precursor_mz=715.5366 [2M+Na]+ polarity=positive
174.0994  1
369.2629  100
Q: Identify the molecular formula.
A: C20H34N4O
Q: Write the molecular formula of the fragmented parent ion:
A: C40H68N8NaO2+
Q: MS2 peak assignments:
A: 369.2629 C20H34N4NaO+
Q: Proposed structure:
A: Cn1ccnc1C1CCN(C(=O)NC2CCCC(C(C)(C)C)CC2)C1
Q: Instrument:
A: Bruker timsTOF Pro 2
Q: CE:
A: 40 eV
Q: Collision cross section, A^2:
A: 274.1
